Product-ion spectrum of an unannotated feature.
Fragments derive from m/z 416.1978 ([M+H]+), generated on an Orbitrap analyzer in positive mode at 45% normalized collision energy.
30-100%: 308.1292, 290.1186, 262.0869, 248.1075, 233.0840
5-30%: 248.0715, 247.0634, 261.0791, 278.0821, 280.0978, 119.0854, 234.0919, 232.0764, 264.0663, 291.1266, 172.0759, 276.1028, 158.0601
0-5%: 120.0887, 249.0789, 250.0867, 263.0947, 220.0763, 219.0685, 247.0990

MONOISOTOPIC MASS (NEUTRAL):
415.1896
State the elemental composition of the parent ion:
C25H26N3O3+
MS2 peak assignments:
308.1292 C19H18NO3+; 290.1186 C19H16NO2+; 262.0869 C17H12NO2+
Assign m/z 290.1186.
C19H16NO2+
Loss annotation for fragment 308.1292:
C6H8N2
Formula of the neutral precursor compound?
C25H25N3O3
Total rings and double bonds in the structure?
15
Present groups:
phenol; methoxy; aniline nitrogen; benzene ring; pyridine
Deduced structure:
CCOc1cc(C(Nc2cc(C)ccn2)c2ccc3cccnc3c2O)ccc1OC
